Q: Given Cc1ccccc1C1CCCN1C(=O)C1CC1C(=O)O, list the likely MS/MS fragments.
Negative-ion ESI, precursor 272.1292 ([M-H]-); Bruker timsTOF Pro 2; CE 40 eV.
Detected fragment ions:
Strong (> 30 %): 83.051 [C5H7O-] / 110.061 [C6H8NO-]
Medium (5–30 %): 84.046 [C4H6NO-] / 115.057 [C9H7-] / 131.086 [C10H11-] / 136.078 [C8H10NO-] / 157.064 / 200.107 [C13H14NO-]
Weak (≤ 5 %): 158.064
Ion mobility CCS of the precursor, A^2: 166.5
